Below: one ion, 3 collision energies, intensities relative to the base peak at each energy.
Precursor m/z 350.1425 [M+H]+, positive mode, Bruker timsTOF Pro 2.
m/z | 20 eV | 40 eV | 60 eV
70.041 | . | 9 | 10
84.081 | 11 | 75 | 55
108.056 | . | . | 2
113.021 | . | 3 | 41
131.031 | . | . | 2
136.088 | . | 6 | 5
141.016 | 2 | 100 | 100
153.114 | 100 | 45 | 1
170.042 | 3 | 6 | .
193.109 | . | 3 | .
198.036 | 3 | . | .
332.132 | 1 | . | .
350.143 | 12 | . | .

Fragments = 141.016 C7H3F2O+; 113.021 C6H3F2+; 84.081 C5H10N+; 70.041 C2H4N3+
Formula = C16H17F2N5O2
Smiles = O=C(NCC(=O)N1CCCCC1c1nc[nH]n1)c1cc(F)cc(F)c1
